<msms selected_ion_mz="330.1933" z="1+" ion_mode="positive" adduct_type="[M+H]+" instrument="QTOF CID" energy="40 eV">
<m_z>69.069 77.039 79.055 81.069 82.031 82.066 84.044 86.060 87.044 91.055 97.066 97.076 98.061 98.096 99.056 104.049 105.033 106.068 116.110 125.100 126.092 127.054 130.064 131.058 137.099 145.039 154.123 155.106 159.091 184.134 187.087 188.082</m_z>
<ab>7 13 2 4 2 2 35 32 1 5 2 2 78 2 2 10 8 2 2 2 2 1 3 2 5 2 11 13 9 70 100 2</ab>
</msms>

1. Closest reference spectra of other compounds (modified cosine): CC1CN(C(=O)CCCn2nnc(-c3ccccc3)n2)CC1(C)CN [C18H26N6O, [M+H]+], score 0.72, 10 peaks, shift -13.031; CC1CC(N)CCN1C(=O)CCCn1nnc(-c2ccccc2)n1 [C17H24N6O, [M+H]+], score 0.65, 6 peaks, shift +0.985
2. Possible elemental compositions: C17H23N5O2 (+2.6 ppm), C14H27ClF3N3 (+4.4 ppm), C9H28ClN9S (-5.1 ppm), C12H29FN3O4P (-5.9 ppm); 26 CHNOPSFCl formulas within 10 ppm
3. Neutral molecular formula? C17H23N5O2
4. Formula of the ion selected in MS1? C17H24N5O2+
5. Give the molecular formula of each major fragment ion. 184.134 C10H18NO2+, 98.061 C5H8NO+, 86.060 C4H8NO+, 84.044 C4H6NO+, 77.039 C6H5+
6. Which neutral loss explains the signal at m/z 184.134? C7H6N4
7. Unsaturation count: 9
8. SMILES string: CC(C)(O)C1CN(C(=O)CCCn2nnc(-c3ccccc3)n2)C1
9. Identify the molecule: 1-[3-(2-hydroxypropan-2-yl)azetidin-1-yl]-4-(5-phenyl-2H-1,2,3,4-tetrazol-2-yl)butan-1-one
